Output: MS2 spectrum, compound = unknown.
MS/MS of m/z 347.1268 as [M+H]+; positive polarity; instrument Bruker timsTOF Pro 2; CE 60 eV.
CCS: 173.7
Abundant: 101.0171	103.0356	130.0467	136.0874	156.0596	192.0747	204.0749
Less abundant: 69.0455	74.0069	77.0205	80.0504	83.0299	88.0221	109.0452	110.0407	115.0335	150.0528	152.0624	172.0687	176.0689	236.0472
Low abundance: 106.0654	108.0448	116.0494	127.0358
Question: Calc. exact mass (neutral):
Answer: 346.1188
Question: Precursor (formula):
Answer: C13H18F3N6S+
Question: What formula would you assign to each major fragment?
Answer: 204.0749 C8H9F3N3+; 156.0596 C6H10N3S+; 136.0874 C7H10N3+; 103.0356 C5H5F2+; 101.0171 C3H5N2S+
Question: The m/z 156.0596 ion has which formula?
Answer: C6H10N3S+
Question: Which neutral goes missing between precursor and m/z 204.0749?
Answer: C5H9N3S
Question: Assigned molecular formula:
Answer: C13H17F3N6S
Question: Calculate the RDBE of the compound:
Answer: 7
Question: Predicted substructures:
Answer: aniline nitrogen, trifluoromethyl
Question: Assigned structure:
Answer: CCc1nsc(N(C)Cc2nnc3n2CC(C(F)(F)F)CC3)n1
